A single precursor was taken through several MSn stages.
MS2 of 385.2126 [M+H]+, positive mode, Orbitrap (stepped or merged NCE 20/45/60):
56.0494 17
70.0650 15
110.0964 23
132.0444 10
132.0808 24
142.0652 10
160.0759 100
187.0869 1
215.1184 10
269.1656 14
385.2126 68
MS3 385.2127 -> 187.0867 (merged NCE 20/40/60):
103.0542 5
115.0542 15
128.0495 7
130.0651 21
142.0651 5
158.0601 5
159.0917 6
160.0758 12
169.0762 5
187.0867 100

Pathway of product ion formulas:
C22H29N2O4+ -(C11H18O3)-> C11H11N2O+
{"formula": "C22H28N2O4", "class": "Organoheterocyclic compounds > Indolizidines", "smiles": "CCC1CN2CCC3(C(=O)Nc4ccccc43)C2CC1C(=COC)C(=O)OC", "main_family": "Rubiaceae"}
